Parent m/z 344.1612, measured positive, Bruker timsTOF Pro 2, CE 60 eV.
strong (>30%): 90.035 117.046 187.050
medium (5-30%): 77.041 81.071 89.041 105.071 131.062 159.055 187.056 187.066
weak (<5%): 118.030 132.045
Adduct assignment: [M+H]+
Formula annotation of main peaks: 187.050 C10H7N2O2+, 117.046 C7H5N2+, 90.035 C6H4N+
Which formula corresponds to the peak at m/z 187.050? C10H7N2O2+
What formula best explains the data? C18H21N3O4
Predicted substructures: carboxylic acid, amide, benzene ring, piperidine
Assigned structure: C1CCC(CCC(=O)O)CN1C(=O)c1cccc(-c2noc(C)n2)c1
